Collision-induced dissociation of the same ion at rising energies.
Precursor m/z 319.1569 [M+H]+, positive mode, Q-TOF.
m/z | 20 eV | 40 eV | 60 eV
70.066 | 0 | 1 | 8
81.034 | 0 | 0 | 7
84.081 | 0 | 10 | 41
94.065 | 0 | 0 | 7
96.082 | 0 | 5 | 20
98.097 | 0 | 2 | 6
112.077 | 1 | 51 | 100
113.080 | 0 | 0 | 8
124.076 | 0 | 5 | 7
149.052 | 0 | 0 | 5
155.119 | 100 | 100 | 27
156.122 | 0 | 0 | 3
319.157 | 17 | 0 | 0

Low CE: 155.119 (C8H15N2O+) most intense. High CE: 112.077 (C6H10NO+) most intense.
Fragmentation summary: 155.119 C8H15N2O+, 112.077 C6H10NO+, 96.082 C6H10N+, 84.081 C5H10N+
Q: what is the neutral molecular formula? C16H19FN4O2
Inferred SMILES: CNC(=O)C1CCCN(Cc2nc(-c3ccc(F)cc3)no2)C1
